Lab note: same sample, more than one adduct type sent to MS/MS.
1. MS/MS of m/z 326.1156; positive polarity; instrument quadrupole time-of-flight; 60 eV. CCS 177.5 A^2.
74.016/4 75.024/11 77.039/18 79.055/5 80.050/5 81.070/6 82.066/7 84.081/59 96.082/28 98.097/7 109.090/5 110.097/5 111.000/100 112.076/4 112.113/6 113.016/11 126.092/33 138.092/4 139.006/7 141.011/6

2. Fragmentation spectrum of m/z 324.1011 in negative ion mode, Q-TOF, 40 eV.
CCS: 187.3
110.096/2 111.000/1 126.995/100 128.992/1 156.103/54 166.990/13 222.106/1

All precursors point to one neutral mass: 325.1083 from 326.1156 as [M+H]+, 325.1084 from 324.1011 as [M-H]-.
{"formula": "C16H20ClNO4", "fragments": "from the [M+H]+ precursor, 126.092 C7H12NO+, 111.000 C6H4Cl+, 96.082 C6H10N+, 84.081 C5H10N+, 77.039 C6H5+", "smiles": "O=C(O)CCC1CCCN(C(=O)COc2ccc(Cl)cc2)C1"}
